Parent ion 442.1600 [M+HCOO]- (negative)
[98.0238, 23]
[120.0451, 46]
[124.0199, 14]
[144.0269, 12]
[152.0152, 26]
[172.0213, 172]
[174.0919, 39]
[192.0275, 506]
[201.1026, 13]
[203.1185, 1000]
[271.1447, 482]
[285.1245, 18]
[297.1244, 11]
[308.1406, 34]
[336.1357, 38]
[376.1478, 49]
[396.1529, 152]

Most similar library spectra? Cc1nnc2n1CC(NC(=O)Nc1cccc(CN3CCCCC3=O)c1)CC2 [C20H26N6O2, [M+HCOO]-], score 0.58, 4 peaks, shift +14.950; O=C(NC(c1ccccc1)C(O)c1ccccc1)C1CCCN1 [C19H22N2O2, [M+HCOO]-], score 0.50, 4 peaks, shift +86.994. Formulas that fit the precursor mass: C19H22F3N3O3 (+1.2 ppm), C20H29FNO2PS (-5.7 ppm), C13H27ClF3N3O5 (+6.7 ppm); 107 CHNOPSFCl formulas within 10 ppm. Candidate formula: C19H22F3N3O3. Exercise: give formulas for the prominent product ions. 396.1529 C19H21F3N3O3-, 376.1478 C19H20F2N3O3-, 271.1447 C16H19N2O2-, 203.1185 C12H15N2O-, 192.0275 C7H5F3NO2-, 174.0919 C11H12NO-, 172.0213 C7H4F2NO2-, 120.0451 C7H6NO-. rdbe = 9. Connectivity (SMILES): O=C(NC1CCN(C(=O)C2CC(=O)N(CC(F)(F)F)C2)CC1)c1ccccc1. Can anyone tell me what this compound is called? N-{1-[5-oxo-1-(2,2,2-trifluoroethyl)pyrrolidine-3-carbonyl]piperidin-4-yl}benzamide. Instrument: Bruker timsTOF Pro 2. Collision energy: 40 eV. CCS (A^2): 212.9.
